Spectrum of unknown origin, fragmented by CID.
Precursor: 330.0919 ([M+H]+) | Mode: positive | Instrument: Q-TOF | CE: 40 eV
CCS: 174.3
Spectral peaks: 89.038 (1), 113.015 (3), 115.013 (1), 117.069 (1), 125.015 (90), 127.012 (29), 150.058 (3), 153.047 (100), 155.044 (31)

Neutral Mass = 329.0852
Formula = C15H20ClNO3S
Smiles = CCS(=O)(=O)C1CN(C(=O)C(C)(C)c2cccc(Cl)c2)C1
Name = 2-(3-chlorophenyl)-1-[3-(ethanesulfonyl)azetidin-1-yl]-2-methylpropan-1-one
